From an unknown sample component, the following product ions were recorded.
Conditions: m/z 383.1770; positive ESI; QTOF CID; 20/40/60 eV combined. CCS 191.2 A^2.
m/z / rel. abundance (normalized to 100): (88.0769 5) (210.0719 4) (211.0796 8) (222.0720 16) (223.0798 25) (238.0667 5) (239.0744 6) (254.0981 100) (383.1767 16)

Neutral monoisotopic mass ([M+H]+): 383.1770 - 1.0073 = 382.1697 Da
Accurate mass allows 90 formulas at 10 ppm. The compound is C22H23FN2O3 (+1.2 ppm, 12 rings plus double bonds).
Taking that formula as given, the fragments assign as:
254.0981 C16H13FNO+, loss of C6H11NO2
239.0744 C15H10FNO+, loss of C7H14NO2
238.0667 C15H9FNO+, loss of C7H15NO2
223.0798 C15H10FN+, loss of C7H14NO3
222.0720 C15H9FN+, loss of C7H15NO3
211.0796 C14H10FN+, loss of C8H14NO3
88.0769 C4H10NO+, loss of C18H14FNO2
Annotation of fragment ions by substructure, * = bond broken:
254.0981 *Cc1c(-c2ccc(OC)cc2)[nH]c2ccc(F)cc12
239.0744 *c1c(-c2ccc(OC)cc2)[nH]c2ccc(F)cc12
238.0667 *c1c(-c2ccc(OC)cc2)[nH]c2ccc(F)cc12
223.0798 *Cc1c(-c2ccc(*)cc2)[nH]c2ccc(F)cc12
Annotated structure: 3-[5-fluoro-2-(4-methoxyphenyl)-1H-indol-3-yl]-1-(morpholin-4-yl)propan-1-one (C22H23FN2O3), COc1ccc(-c2[nH]c3ccc(F)cc3c2CCC(=O)N2CCOCC2)cc1
